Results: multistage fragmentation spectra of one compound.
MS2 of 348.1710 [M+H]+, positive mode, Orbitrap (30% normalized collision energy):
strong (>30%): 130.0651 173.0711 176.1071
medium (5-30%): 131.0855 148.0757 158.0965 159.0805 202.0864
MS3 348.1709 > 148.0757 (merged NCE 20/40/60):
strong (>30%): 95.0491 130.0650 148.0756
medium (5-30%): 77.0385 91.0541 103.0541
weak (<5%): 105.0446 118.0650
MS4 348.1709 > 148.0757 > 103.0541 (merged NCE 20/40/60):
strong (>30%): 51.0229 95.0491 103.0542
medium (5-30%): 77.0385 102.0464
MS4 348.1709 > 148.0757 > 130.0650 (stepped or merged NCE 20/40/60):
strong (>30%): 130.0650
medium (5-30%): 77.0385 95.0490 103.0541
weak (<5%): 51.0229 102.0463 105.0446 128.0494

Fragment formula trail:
C21H22N3O2+ -(C12H12N2O)-> C9H10NO+ -(CH3NO)-> C8H7+
C21H22N3O2+ -(C12H12N2O)-> C9H10NO+ -(H2O)-> C9H8N+
{"formula": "C21H21N3O2", "smiles": "O=C(NCc1cccc2cc[nH]c12)N1CCC2(C1)OCc1ccccc12"}
